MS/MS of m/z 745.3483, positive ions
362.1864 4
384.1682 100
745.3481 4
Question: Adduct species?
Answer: [2M+Na]+
Question: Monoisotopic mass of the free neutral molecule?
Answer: 361.1790
Question: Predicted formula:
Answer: C22H23N3O2
Question: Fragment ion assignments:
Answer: 384.1682 C22H23N3NaO2+
Question: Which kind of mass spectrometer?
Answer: Bruker timsTOF Pro 2
Question: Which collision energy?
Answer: 20 eV
Question: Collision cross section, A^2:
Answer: 271.9
